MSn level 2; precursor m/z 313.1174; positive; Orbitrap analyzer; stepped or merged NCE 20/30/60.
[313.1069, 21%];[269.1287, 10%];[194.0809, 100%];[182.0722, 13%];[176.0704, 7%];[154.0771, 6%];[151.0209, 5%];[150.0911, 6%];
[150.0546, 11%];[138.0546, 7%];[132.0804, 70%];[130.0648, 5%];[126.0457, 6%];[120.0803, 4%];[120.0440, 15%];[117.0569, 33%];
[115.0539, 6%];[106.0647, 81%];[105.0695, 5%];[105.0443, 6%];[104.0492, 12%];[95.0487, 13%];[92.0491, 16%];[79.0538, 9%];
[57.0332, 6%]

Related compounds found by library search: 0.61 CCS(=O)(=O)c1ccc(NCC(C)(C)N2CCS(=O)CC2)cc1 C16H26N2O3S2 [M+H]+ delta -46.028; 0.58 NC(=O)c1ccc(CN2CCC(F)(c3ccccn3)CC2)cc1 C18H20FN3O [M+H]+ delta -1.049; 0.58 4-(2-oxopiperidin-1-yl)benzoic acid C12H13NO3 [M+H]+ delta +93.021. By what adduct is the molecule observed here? [M+H]+. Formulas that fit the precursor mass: C18H17FN2S (+1.5 ppm), C17H16N2O4 (-2.8 ppm), C16H19F2O2P (+3.4 ppm); 26 CHNOPSFCl formulas within 5 ppm. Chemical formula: C17H16N2O4. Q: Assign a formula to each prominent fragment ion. 194.0809 C10H12NO3+, 150.0546 C8H8NO2+, 132.0804 C9H10N+, 120.0440 C7H6NO+, 117.0569 C8H7N+, 106.0647 C7H8N+, 104.0492 C7H6N+, 92.0491 C6H6N+. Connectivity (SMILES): O=C(Nc1ccccc1)OCC1CN(c2ccccc2)C(=O)O1. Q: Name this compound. (2-oxo-3-phenyl-1,3-oxazolidin-5-yl)methyl phenylcarbamate.
